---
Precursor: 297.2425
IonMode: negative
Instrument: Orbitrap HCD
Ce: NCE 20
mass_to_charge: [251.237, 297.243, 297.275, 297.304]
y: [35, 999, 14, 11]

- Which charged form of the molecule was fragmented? [M-H]-
- Which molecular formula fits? C18H34O3
- Exercise: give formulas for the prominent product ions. 251.237 C17H31O-
- Neutral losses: CH2O2 (formic acid (or H2O + CO)) to 251.237
- Which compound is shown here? 2-hydroxyoleic acid
- Putative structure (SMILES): CCCCCCCCC=CCCCCCCC(O)C(=O)O
